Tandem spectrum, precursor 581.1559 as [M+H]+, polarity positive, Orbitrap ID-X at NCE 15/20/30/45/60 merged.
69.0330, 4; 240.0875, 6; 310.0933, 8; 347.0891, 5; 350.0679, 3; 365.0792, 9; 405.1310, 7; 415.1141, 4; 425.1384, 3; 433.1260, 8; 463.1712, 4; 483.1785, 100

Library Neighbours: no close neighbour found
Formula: C23H26FN6O9P
Precursor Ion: C23H27FN6O9P+
Fragments: 483.1785 C23H24FN6O5+, 433.1260 C21H17N6O5+, 350.0679 C17H9FN5O3+, 69.0330 C4H5O+
Rdbe: 14
Class: Benzene and substituted derivatives / Aniline and substituted anilines
Smiles: COc1cc(Nc2ncc(F)c(Nc3ccc4c(n3)N(COP(=O)(O)O)C(=O)C(C)(C)O4)n2)cc(OC)c1OC
Name: Fostamatinib
